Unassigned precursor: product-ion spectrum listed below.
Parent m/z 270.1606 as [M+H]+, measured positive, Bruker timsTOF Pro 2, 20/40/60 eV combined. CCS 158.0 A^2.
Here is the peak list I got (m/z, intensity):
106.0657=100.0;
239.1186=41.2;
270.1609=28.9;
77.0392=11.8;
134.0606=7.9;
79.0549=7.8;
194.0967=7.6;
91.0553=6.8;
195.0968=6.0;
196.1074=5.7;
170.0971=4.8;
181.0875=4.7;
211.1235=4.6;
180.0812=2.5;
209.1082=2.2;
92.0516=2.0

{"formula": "C16H19N3O", "rdbe": "9", "smiles": "c1c(CNC)cccc1NC(=O)Cc1ccc(C)nc1"}
